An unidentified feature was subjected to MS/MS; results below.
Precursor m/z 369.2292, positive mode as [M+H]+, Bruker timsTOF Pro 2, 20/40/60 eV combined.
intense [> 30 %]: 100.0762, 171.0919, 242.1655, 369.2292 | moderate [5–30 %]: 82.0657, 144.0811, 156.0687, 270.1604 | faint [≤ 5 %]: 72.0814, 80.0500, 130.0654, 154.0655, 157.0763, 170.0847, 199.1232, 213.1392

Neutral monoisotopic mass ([M+H]+): 369.2292 - 1.0073 = 368.2219 Da
Tolerance 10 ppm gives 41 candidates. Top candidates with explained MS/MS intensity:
C12H30FN8O2P +1.6 ppm, 73%
C21H28N4O2 +1.9 ppm, 98%
C11H26F2N10O2 +3.0 ppm, 69%
C13H32N6O4S +3.7 ppm, 67%
C14H25FN10O +6.1 ppm, 97%
Top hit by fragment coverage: C21H28N4O2 [+1.9 ppm, RDBE 10]
Main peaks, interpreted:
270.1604 C16H20N3O+, loss of C5H9NO
242.1655 C15H20N3+, loss of C6H9NO2
171.0919 C11H11N2+, loss of C10H18N2O2
100.0762 C5H10NO+, loss of C16H19N3O
82.0657 C5H8N+, loss of C16H21N3O2
Substructure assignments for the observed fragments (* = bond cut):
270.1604 *C(=O)N1Cc2cnn(-c3ccccc3)c2CC(C)(C)C1
242.1655 *N1Cc2cnn(-c3ccccc3)c2CC(C)(C)C1
171.0919 *Cc1cnn(-c2ccccc2)c1C*
100.0762 *C1NCCOC1C
Answer: (2R,3S)-3-{7,7-dimethyl-1-phenyl-1H,4H,5H,6H,7H,8H-pyrazolo[4,3-c]azepine-5-carbonyl}-2-methylmorpholine; C21H28N4O2; CC1OCCNC1C(=O)N1Cc2cnn(-c3ccccc3)c2CC(C)(C)C1
